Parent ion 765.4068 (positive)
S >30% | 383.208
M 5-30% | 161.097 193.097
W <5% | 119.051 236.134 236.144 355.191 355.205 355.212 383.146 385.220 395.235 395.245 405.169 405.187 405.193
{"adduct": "[2M+H]+", "formula": "C21H26N4O3", "fragments": "383.208 C21H27N4O3+, 193.097 C10H13N2O2+, 161.097 C11H13O+", "smiles": "Cc1ccc(N2CCN(C(=O)c3nn(C)c4c3CC(C)OC4C)CC2=O)cc1", "instrument": "Bruker timsTOF Pro 2", "collision_energy": "40 eV", "ccs": "277.4"}
